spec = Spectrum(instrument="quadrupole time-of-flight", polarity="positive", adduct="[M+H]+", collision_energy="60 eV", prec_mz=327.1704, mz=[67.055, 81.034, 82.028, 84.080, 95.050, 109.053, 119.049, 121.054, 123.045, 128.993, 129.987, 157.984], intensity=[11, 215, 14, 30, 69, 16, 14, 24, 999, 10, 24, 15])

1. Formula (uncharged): C19H22N2O3
2. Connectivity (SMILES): Cc1cc(C(=O)N2CCCC(C(=O)Nc3ccccc3)C2)c(C)o1
